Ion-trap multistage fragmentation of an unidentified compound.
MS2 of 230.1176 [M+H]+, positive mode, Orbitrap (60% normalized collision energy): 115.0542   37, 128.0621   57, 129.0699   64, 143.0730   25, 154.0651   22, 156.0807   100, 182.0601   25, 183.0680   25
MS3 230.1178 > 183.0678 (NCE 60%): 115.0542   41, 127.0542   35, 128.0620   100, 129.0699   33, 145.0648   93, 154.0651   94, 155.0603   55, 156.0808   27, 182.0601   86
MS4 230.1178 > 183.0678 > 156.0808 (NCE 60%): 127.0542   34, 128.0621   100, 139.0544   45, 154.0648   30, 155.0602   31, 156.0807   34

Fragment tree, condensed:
C14H16NO2+ -(C2H7O)-> C12H9NO+
formula: C14H15NO2
smiles: CCn1cc(-c2ccccc2)c(C(=O)O)c1C
name: 1-Ethyl-2-methyl-4-phenyl-1H-pyrrole-3-carboxylic acid
